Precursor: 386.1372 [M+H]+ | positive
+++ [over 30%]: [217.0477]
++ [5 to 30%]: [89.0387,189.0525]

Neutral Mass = 385.1290
Formula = C22H18F3NO2
Fragments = 217.0477 C10H8F3O2+, 189.0525 C9H8F3O+, 89.0387 C7H5+
Smiles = O=C(Nc1ccccc1-c1ccccc1)c1ccc(COCC(F)(F)F)cc1
Instrument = Bruker timsTOF Pro 2
Collision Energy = 40 eV
Ccs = 191.5
